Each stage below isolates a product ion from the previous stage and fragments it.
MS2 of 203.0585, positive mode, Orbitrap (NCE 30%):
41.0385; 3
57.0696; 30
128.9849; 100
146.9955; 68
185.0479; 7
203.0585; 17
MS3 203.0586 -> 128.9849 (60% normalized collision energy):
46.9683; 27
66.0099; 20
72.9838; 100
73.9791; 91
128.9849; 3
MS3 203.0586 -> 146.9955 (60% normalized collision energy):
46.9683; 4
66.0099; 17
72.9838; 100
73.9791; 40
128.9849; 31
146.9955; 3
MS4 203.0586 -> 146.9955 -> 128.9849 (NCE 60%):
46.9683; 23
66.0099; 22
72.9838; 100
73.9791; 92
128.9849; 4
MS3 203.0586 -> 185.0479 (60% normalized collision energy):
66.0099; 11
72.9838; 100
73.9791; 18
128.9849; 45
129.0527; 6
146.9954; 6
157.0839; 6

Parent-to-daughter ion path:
C8H12ClN2O2+ -(C4H10O)-> C4H2ClN2O+
C8H12ClN2O2+ -(C4H8)-> C4H4ClN2O2+ -(H2O)-> C4H2ClN2O+
C8H12ClN2O2+ -(H2O)-> C8H10ClN2O+
Q: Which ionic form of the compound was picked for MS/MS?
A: [M+H]+
Q: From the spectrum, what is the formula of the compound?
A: C8H11ClN2O2
Q: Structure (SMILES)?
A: CCC(C)n1cc(Cl)c(C(=O)O)n1
